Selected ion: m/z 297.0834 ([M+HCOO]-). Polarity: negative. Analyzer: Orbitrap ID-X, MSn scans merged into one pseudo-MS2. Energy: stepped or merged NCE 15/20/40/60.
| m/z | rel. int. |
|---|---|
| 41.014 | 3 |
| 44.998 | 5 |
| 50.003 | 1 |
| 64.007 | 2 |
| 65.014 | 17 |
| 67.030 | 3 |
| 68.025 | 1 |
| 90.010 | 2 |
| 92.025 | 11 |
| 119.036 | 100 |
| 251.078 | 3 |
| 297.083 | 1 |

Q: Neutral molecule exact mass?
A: 252.0859
Q: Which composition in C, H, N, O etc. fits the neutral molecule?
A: C10H12N4O4
Q: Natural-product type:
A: Carbohydrates; Nucleosides; Purine nucleos(t)ides
Q: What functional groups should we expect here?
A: alcohol; imidazole; pyrimidine
Q: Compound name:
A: Nebularine
Q: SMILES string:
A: OCC1OC(n2cnc3cncnc32)C(O)C1O
